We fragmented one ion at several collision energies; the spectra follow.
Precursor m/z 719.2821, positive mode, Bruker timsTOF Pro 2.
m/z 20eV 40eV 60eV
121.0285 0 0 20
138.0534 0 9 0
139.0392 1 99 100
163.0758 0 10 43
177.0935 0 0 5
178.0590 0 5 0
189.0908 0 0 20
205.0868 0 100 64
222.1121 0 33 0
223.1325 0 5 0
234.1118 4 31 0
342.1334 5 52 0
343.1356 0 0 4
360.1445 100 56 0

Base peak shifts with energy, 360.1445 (C19H22NO6+) first, then 139.0392 (C7H7O3+) at the top of the ramp.
Question: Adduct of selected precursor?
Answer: [2M+H]+
Question: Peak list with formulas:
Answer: 360.1445 C19H22NO6+; 342.1334 C19H20NO5+; 234.1118 C13H16NO3+; 222.1121 C12H16NO3+; 205.0868 C12H13O3+; 189.0908 C12H13O2+; 163.0758 C10H11O2+; 139.0392 C7H7O3+
Question: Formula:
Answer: C19H21NO6
Question: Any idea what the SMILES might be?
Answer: Cc1oc(CNC(=O)CCc2ccc3c(c2)OCCCO3)cc1C(=O)O
